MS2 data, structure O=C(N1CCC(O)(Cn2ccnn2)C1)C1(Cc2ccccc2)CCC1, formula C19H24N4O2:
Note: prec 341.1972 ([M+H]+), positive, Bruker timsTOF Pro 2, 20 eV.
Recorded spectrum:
BIG PEAKS (>30%) | 145.1019,341.1981
MID-SIZE PEAKS (5-30%) | 91.0548,169.1095,173.0970
SMALL PEAKS (<5%) | 82.0657
